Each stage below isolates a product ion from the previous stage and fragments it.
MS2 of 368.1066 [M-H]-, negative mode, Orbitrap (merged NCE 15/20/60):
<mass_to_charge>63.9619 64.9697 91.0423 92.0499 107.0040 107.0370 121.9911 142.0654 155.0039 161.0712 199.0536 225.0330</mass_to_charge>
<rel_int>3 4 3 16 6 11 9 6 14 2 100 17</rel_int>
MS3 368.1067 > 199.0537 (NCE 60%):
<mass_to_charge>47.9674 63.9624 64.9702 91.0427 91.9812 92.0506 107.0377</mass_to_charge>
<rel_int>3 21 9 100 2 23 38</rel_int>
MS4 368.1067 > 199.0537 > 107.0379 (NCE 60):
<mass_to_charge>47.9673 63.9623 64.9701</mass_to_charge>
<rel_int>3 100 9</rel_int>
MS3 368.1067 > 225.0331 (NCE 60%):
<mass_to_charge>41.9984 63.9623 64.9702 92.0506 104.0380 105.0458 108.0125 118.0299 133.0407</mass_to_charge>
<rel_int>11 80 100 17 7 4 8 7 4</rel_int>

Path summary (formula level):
C19H18N3O3S- -(C11H7NO)-> C8H11N2O2S-
C19H18N3O3S- -(C10H9N)-> C9H9N2O3S-
1. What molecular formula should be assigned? C19H19N3O3S
2. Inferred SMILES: CCNS(=O)(=O)c1ccc(NC(=O)Nc2cccc3ccccc23)cc1
